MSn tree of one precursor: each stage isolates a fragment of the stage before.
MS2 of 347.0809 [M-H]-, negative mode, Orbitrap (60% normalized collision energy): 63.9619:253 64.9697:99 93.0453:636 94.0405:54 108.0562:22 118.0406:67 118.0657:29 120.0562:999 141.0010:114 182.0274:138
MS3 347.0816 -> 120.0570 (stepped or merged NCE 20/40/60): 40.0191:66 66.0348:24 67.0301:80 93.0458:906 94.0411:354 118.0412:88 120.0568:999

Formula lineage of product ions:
C15H15N4O4S- -(C9H9NO4S)-> C6H6N3-
FORMULA	C15H16N4O4S
SMILES	O=C(O)c1ccccc1S(=O)(=O)N1CCN(c2cnccn2)CC1
